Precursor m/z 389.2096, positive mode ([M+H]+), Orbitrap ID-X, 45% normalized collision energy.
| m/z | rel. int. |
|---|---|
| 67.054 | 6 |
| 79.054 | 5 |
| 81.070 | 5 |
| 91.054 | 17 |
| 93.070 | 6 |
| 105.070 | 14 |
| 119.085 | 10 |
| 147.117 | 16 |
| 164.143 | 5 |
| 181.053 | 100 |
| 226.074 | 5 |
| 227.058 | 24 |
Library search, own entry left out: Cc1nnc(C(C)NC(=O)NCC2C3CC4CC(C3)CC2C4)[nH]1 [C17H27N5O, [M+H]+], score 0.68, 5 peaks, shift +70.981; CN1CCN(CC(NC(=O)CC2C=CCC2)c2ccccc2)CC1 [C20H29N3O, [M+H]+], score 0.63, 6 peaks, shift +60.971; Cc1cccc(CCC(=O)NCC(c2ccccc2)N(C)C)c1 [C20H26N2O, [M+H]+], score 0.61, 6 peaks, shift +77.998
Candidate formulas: C21H29ClN4O (-1.7 ppm), C20H33ClO5 (+1.7 ppm), C19H33O6P (+2.2 ppm), C14H28F4N6S (-2.3 ppm), C14H25F5N6O (+3.4 ppm); 40 CHNOPSFCl formulas within 5 ppm
Predicted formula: C21H29ClN4O
Can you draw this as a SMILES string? O=C(c1ccc(Cl)c(N2CCCC2)n1)N1CCCCC12CC1CCC(C2)N1
